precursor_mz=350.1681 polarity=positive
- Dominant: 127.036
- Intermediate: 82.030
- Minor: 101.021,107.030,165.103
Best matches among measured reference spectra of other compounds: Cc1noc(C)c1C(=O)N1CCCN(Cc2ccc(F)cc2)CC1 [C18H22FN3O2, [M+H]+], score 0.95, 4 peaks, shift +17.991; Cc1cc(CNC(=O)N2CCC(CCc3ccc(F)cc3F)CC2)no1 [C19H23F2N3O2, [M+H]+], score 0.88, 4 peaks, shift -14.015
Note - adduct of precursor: [M+H]+
Determine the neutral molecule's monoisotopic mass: 349.1602
Formula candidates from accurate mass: C11H21F2N9S (-0.1 ppm), C18H21F2N3O2 (+1.8 ppm), C12H23N5O7 (+3.1 ppm), C11H18F3N9O (+6.3 ppm), C17H23N3O5 (-8.4 ppm); 53 CHNOPSFCl formulas within 10 ppm
Top-ranked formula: C18H21F2N3O2
Annotate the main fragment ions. 127.036 C7H5F2+
Best-matching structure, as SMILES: Cc1noc(C)c1C(=O)NC1CCCN(Cc2c(F)cccc2F)C1
So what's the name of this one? N-{1-[(2,6-difluorophenyl)methyl]piperidin-3-yl}-3,5-dimethyl-1,2-oxazole-4-carboxamide
Which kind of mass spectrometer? Bruker timsTOF Pro 2
Collision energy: 60 eV
Collision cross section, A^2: 184.3
